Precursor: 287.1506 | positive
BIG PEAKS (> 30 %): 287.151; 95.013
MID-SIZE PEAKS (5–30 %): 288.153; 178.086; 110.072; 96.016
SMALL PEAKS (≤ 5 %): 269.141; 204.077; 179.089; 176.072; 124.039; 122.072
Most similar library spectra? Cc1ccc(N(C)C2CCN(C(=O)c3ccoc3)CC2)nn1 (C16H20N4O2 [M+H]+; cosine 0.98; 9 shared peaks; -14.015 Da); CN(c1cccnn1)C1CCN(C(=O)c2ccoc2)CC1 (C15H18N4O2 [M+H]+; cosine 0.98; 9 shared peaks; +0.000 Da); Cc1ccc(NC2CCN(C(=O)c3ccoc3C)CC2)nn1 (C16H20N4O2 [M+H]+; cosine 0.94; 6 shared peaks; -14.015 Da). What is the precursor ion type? [M+H]+. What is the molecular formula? C15H18N4O2. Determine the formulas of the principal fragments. 178.086 C10H12NO2+, 110.072 C5H8N3+, 95.013 C5H3O2+. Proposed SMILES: Cc1ccc(NC2CCN(C(=O)c3ccoc3)CC2)nn1. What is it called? N-[1-(furan-3-carbonyl)piperidin-4-yl]-6-methylpyridazin-3-amine. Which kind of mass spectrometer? Bruker timsTOF Pro 2. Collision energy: 20/40/60 eV combined. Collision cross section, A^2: 164.8.
